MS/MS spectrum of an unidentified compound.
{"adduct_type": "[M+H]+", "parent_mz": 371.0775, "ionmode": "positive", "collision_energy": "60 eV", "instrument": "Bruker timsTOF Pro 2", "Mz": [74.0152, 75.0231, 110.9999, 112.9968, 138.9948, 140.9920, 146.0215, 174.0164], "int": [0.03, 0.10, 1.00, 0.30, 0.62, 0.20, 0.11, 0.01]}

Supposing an [M+H]+ ion, M works out to 371.0775 - 1.0073 = 370.0702 Da.
10 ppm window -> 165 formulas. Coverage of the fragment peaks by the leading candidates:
C12H11F5N4O4 +0.5 ppm, 100%
C10H8F2N10O4 +1.1 ppm, 100%
C17H14ClF3N2O2 +1.7 ppm, 100%
C12H14N6O6S +1.8 ppm, 100%
While C17H14ClF3N2O2 and C12H11F5N4O4 explain an equal share of the peaks, the assignment goes to C17H14ClF3N2O2 (+1.7 ppm, RDBE 10).
Can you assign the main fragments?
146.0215 C6H3F3N+, loss of C11H12ClNO2
138.9948 C7H4ClO+, loss of C10H11F3N2O
75.0231 C6H3+, loss of C11H12ClF3N2O2
74.0152 C6H2+, loss of C11H13ClF3N2O2
Product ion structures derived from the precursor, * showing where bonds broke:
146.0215 *Nc1ccc(F)c(F)c1F
138.9948 *C(=O)c1ccc(Cl)cc1
75.0231 *c1ccc(*)cc1
74.0152 *c1ccc(*)cc1
Compound: C(=O)(NCCCC(=O)Nc1ccc(F)c(F)c1F)c1ccc(Cl)cc1; Formula: C17H14ClF3N2O2
